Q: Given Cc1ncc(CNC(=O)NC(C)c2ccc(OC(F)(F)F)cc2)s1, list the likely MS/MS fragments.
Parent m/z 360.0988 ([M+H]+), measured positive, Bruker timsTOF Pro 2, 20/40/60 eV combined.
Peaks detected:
360.0994	92% (C15H17F3N3O2S+)
189.0525	11% (C9H8F3O+)
157.0244	6%
155.0278	100% (C6H7N2OS+)
114.0279	2%
113.0296	22% (C5H7NS+)
112.0219	15% (C5H6NS+)
103.0547	7% (C8H7+)
100.0219	9% (C4H6NS+)
88.0218	4%
77.0388	2% (C6H5+)
70.9954	3%
Collision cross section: 174.7
